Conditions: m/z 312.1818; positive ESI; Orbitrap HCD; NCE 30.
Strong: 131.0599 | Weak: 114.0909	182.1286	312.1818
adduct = [M+H]+
neutral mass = 311.1746
formula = C17H21N5O
fragments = 131.0599 C8H7N2+
groups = alcohol; secondary amine; benzene ring; pyrazole
smiles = OC1CC(Cn2cccn2)CC1NCc1cccc2cn[nH]c12
name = rac-(1R,2R)-2-{[(1H-indazol-7-yl)methyl]amino}-4-[(1H-pyrazol-1-yl)methyl]cyclopentan-1-ol
